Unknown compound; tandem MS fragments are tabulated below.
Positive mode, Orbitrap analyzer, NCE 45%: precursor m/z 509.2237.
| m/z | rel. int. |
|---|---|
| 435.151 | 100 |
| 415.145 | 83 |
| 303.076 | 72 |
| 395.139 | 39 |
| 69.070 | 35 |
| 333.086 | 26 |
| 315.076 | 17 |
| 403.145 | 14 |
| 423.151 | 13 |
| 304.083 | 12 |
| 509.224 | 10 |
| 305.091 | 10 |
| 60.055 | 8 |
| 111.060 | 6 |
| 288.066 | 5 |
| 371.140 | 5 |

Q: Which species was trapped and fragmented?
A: [M+H]+
Q: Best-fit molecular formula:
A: C24H31ClF2N6O2
Q: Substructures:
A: alcohol, aniline nitrogen, benzene ring, piperidine, imidazole, pyrimidine, aryl chloride
Q: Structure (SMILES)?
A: n1c(N2CC(C)C(F)(F)C(C)C2)ncc(Cl)c1Nc1ccc2c(c1)n(CCC(C)(C)O)c(=O)n2C
